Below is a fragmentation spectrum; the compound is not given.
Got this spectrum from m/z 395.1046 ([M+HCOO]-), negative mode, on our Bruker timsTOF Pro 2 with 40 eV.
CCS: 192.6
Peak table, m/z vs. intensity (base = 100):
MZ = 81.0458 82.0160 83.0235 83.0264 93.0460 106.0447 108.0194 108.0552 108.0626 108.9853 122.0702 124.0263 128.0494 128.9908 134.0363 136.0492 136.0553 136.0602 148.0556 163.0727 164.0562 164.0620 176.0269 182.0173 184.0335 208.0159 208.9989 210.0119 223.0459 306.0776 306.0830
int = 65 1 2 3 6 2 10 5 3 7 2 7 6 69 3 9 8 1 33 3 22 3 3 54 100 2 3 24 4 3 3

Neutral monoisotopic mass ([M+HCOO]-): 395.1046 - 44.9982 = 350.1064 Da
Mass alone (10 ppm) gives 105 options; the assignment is C15H16ClFN6O, error +1.7 ppm, RDBE 10.
Reading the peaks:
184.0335 C9H8ClFN-, loss of C7H9N5O3
182.0173 C9H6ClFN-, loss of C7H11N5O3
164.0562 C6H6N5O-, loss of C10H11ClFNO2
148.0556 C9H7FN-, loss of C7H10ClN5O3
136.0553 C8H7FN-, loss of C8H10ClN5O3
128.9908 C6H3ClF-, loss of C10H14N6O3
124.0263 C3H2N5O-, loss of C13H15ClFNO2
108.9853 C6H2Cl-, loss of C10H15FN6O3
81.0458 C4H5N2-, loss of C12H12ClFN4O3
Candidate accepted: O=C(NCc1nnnn1C1CC1)NC1CC1c1ccc(Cl)c(F)c1, C15H16ClFN6O.
